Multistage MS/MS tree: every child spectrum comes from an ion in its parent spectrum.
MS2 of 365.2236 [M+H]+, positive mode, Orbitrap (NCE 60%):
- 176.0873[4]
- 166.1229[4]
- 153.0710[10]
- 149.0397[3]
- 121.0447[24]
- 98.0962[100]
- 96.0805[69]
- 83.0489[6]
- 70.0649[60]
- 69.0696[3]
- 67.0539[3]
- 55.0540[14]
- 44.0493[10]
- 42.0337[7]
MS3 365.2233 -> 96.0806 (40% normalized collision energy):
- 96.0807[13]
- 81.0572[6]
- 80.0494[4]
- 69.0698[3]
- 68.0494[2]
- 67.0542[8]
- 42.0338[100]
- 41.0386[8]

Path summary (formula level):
C20H30FN2O3+ -(C14H20FNO3)-> C6H10N+
{"formula": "C20H29FN2O3", "smiles": "COC(C)(C(=O)NC1CCN(CC2CCOC2)CC1)c1ccccc1F"}
